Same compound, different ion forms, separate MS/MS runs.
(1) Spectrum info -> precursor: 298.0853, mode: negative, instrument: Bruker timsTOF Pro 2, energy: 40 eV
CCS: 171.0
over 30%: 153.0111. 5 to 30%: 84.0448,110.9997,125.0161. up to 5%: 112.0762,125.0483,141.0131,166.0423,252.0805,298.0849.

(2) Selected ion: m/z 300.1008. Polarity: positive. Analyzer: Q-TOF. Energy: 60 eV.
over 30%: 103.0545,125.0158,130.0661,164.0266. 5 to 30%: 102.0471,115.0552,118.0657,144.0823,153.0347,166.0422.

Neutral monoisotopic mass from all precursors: 299.0926 from 298.0853 as [M-H]-; 299.0935 from 300.1008 as [M+H]+.
Formula	C14H18ClNO4
Fragments	from the [M-H]- precursor, 153.0111 C8H6ClO-, 125.0161 C7H6Cl-, 110.9997 C6H4Cl-, 84.0448 C4H6NO-
Smiles	CC(O)(CN1CCOC(c2cccc(Cl)c2)C1)C(=O)O
